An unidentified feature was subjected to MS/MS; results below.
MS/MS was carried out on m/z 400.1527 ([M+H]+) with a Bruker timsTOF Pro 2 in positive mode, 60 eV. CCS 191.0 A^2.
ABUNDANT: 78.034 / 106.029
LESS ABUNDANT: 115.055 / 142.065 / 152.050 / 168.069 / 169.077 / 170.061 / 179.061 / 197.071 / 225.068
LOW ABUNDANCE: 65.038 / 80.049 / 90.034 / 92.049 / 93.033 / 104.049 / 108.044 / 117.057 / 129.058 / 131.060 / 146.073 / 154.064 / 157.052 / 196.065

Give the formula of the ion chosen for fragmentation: C21H18N7O2+
Annotated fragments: 197.071 C12H9N2O+, 179.061 C12H7N2+, 169.077 C11H9N2+, 168.069 C11H8N2+, 106.029 C6H4NO+, 90.034 C6H4N+, 80.049 C5H6N+, 78.034 C5H4N+
Q: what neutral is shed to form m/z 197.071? C9H9N5O
Candidate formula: C21H17N7O2
Ring/double-bond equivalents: 17
Structure, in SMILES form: Cc1nnnn1-c1cccc(NC(=O)c2cccc(NC(=O)c3cccnc3)c2)c1
Which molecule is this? N-(3-{[3-(5-methyl-1H-1,2,3,4-tetrazol-1-yl)phenyl]carbamoyl}phenyl)pyridine-3-carboxamide
